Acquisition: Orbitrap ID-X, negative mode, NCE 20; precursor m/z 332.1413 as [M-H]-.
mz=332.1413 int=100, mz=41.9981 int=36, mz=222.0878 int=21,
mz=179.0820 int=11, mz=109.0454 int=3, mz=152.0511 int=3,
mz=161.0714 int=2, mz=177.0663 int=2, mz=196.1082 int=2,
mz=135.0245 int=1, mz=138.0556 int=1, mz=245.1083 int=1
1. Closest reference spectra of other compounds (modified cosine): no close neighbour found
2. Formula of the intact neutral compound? C17H20FN3O3
3. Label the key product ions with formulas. 222.0878 C10H12N3O3-; 179.0820 C9H11N2O2-; 109.0454 C7H6F-; 41.9981 CNO-
4. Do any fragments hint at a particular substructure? 41.9981 = cyanate
5. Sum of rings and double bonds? 9
6. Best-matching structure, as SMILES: c1cc(F)ccc1CC(=O)NCC1CC(c2nc(C)no2)CC1O
